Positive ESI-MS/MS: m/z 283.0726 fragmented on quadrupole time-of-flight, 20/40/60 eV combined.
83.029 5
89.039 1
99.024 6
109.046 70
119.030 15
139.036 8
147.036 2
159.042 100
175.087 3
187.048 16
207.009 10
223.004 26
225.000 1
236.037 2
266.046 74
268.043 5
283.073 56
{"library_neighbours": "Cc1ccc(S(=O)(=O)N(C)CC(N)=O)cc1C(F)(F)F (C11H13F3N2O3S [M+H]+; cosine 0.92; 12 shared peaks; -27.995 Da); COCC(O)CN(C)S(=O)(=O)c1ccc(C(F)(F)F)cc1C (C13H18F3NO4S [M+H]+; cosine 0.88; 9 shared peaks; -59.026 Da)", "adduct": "[M+H]+", "neutral_mass": "282.0650", "candidate_formulas": "C10H13F3N2O2S (+1.2 ppm), C13H15FN2S2 (-2.6 ppm), C15H16ClFS (+2.8 ppm), C11H16ClFO5 (-6.0 ppm); 46 CHNOPSFCl formulas within 10 ppm", "formula": "C10H13F3N2O2S", "neutral_losses": "H3N (ammonia) to 266.046", "rdbe": "4", "smiles": "Cc1ccc(S(=O)(=O)NCCN)cc1C(F)(F)F"}
